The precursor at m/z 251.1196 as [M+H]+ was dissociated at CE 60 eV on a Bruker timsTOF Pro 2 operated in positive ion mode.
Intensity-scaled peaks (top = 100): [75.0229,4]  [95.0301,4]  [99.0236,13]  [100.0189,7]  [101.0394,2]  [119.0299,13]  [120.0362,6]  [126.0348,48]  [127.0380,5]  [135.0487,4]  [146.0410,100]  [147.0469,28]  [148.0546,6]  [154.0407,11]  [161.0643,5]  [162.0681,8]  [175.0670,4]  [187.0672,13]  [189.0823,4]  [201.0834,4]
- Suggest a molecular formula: C13H15FN2O2
- Annotated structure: OCCN(CCO)c1ccc2ccc(F)cc2n1
